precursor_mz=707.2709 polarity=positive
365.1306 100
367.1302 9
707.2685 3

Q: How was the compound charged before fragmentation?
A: [2M+Na]+
Q: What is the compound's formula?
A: C19H22N2O2S
Q: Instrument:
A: Bruker timsTOF Pro 2
Q: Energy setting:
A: 20 eV
Q: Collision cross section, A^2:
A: 281.6
